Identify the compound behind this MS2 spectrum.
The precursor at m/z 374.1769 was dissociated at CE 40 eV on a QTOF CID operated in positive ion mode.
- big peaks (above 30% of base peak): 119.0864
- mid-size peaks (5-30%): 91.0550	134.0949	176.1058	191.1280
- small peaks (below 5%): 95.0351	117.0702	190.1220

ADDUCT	[M+Na]+
FORMULA	C19H29NO3S
SMILES	Cc1ccc(C)c(CS(=O)(=O)C(C)C(=O)NC2CCC(C)CC2)c1
